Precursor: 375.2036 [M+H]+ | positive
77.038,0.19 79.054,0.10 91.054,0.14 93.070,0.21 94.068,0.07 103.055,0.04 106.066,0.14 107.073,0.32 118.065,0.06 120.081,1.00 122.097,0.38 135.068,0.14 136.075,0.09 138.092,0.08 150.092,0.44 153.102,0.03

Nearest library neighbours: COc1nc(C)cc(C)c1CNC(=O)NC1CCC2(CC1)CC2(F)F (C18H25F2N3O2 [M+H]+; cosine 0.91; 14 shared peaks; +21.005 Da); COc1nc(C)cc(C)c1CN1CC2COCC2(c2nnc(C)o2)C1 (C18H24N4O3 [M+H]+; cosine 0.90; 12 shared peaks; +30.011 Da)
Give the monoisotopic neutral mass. 374.1954
Candidate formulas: C19H26N4O4 (+2.5 ppm), C14H27ClN8O2 (+4.7 ppm), C14H26F4N4O3 (+5.9 ppm), C19H31FO4S (+9.7 ppm); 61 CHNOPSFCl formulas within 10 ppm
What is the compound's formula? C19H26N4O4
Identify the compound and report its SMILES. COc1nc(C)cc(C)c1CNC(=O)CN1C(=O)NC2(CCCCC2)C1=O
Instrument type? Bruker timsTOF Pro 2
Energy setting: 60 eV
CCS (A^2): 189.8
